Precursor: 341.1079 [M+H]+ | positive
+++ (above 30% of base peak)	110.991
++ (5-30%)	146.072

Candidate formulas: C12H11F3N8O (-0.5 ppm), C17H16N4O2S (+3.6 ppm), C14H26ClO3PS (-6.6 ppm), C10H18F5N2O3P (+9.1 ppm), C9H15ClF2N8O2 (+9.3 ppm); 87 CHNOPSFCl formulas within 10 ppm. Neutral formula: C17H16N4O2S. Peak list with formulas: 146.072 C8H8N3+; 110.991 C5H3OS+. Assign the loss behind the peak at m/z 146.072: C9H9NO2S. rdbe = 12. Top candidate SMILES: O=C(c1cccs1)N1CCOCC1c1ncnn1-c1ccccc1. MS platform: Bruker timsTOF Pro 2. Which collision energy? 40 eV. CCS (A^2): 174.2.
